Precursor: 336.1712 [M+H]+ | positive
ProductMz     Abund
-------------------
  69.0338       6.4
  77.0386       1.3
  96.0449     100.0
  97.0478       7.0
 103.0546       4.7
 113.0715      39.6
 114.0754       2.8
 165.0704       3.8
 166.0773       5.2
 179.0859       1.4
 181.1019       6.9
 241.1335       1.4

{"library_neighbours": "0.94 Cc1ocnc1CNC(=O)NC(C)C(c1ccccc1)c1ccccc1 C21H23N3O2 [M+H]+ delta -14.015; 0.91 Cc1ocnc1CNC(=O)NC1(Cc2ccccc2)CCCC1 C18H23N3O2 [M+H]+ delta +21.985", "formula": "C20H21N3O2", "fragments": "181.1019 C14H13+, 113.0715 C5H9N2O+, 96.0449 C5H6NO+", "groups": "urea; benzene ring", "smiles": "Cc1ocnc1CNC(=O)NCC(c1ccccc1)c1ccccc1", "instrument": "Bruker timsTOF Pro 2", "collision_energy": "20/40/60 eV combined", "ccs": "179.5"}
